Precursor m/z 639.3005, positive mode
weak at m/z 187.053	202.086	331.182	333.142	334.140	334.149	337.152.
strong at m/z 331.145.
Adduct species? [2M+Na]+. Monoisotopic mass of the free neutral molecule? 308.1558. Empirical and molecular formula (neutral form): C16H24N2O2S. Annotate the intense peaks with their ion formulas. 331.145 C16H24N2NaO2S+. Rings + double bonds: 6. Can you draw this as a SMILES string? CCSc1ccc(C(C)NC(=O)N2CCCC(O)C2)cc1. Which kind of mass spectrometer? Bruker timsTOF Pro 2. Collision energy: 60 eV. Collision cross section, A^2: 244.6.
